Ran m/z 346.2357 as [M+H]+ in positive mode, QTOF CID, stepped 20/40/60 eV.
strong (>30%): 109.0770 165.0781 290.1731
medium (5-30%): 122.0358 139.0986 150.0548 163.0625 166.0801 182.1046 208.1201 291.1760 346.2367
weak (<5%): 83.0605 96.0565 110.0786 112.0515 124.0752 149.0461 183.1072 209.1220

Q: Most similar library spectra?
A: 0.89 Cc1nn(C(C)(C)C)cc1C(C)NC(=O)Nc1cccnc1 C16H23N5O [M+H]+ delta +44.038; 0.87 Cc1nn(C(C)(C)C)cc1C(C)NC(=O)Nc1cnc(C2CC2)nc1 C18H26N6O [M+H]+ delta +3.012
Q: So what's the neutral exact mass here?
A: 345.2277
Q: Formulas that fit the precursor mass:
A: C14H28FN7O2 (-1.2 ppm), C17H27N7O (+2.1 ppm), C17H35N3S2 (+3.4 ppm); 17 CHNOPSFCl formulas within 10 ppm
Q: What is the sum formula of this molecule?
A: C17H27N7O
Q: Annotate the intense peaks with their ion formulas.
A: 290.1731 C13H20N7O+; 208.1201 C9H14N5O+; 182.1046 C7H12N5O+; 165.0781 C7H9N4O+; 109.0770 C6H9N2+
Q: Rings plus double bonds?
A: 8
Q: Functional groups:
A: urea; pyrazole; pyrimidine
Q: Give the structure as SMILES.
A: Cc1nn(C(C)(C)C)cc1C(C)NC(=O)Nc1cnc(N(C)C)nc1
